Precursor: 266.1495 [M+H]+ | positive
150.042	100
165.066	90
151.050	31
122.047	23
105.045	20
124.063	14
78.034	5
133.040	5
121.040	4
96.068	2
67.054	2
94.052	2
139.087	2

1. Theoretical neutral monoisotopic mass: 265.1426
2. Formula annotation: C13H19N3O3
3. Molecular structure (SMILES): COc1ccc(NC(=O)NCC2CCCO2)c(C)n1
4. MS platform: Orbitrap ID-X
5. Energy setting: NCE 60%
